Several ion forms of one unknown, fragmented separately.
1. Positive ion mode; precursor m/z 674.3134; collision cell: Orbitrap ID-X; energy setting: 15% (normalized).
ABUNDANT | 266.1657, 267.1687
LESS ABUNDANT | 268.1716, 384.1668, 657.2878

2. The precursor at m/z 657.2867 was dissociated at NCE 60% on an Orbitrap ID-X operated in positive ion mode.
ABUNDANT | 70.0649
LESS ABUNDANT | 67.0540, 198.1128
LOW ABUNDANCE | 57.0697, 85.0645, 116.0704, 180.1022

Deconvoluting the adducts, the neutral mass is 656.2796 from 674.3134 as [M+NH4]+, 656.2794 from 657.2867 as [M+H]+.
{"formula": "C30H44N2O14", "fragments": "from the [M+H]+ precursor, 198.1128 C10H16NO3+; 180.1022 C10H14NO2+; 85.0645 C5H9O+; 70.0649 C4H8N+; 67.0540 C5H7+", "smiles": "C1CCN(C(=O)CCCCC(=O)N2CCCC2C(=O)OCOC(=O)OC2CCOCC2)C1C(=O)OCOC(=O)OC1CCOCC1", "name": "amyloid P-IN-1"}
